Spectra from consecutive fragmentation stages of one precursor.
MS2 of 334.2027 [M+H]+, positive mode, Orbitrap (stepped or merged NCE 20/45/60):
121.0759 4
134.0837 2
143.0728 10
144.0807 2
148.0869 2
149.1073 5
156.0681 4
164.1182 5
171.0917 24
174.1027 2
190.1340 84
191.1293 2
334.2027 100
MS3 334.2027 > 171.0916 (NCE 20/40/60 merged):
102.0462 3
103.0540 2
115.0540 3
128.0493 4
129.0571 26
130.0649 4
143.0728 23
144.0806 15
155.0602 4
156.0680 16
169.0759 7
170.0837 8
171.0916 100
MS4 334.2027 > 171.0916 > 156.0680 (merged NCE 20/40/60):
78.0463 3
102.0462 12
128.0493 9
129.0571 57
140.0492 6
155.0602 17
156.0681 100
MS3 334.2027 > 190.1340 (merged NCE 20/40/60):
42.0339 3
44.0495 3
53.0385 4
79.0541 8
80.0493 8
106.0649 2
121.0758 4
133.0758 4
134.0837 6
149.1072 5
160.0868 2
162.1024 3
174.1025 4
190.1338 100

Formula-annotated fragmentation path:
C20H24N5+ -(C9H13N3)-> C11H11N2+ -(CH3)-> C10H8N2+
C20H24N5+ -(C9H8N2)-> C11H16N3+
Question: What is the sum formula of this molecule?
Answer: C20H23N5
Question: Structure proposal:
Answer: Cc1nc(C)c(C)c(N2CCN(c3ccnc4ccccc34)CC2)n1
